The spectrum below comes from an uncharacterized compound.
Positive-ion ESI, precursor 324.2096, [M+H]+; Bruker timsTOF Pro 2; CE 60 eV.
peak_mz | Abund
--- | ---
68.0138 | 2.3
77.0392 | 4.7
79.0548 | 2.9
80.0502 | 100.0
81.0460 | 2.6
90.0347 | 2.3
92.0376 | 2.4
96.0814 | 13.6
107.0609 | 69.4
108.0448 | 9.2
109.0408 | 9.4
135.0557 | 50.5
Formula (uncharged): C17H26FN3O2
Proposed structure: CC(C)Cn1ncc(C(=O)N2CCCC(F)(CO)C2)c1C1CC1
